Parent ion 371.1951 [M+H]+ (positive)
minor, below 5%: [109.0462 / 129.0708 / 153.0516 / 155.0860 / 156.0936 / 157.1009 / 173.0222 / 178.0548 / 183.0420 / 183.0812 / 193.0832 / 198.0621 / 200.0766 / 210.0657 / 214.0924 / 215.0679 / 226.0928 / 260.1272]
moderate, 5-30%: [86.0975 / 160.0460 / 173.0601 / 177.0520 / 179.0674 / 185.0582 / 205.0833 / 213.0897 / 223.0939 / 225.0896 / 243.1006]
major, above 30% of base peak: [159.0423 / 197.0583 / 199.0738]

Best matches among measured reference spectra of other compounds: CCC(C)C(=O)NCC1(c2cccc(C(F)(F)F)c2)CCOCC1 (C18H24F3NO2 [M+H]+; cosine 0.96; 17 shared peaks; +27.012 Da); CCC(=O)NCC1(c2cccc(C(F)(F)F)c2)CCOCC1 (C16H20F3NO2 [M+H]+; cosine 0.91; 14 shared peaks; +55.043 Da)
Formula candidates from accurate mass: C19H25F3N2O2 (+2.7 ppm), C18H33ClF2OS (-8.2 ppm), C19H31ClN2OS (+8.8 ppm); 62 CHNOPSFCl formulas within 10 ppm
Molecular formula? C19H25F3N2O2
Which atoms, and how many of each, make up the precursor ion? C19H26F3N2O2+
What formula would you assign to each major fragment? 243.1006 C13H14F3O+; 225.0896 C13H12F3+; 213.0897 C12H12F3+; 199.0738 C11H10F3+; 197.0583 C11H8F3+; 185.0582 C10H8F3+; 159.0423 C8H6F3+; 86.0975 C5H12N+
What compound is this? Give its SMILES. CC(NC(=O)NCC1(c2cccc(C(F)(F)F)c2)CCOCC1)C1CC1
Substance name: 3-(1-cyclopropylethyl)-1-({4-[3-(trifluoromethyl)phenyl]oxan-4-yl}methyl)urea
Instrument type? Bruker timsTOF Pro 2
Energy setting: 40 eV
CCS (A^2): 182.4
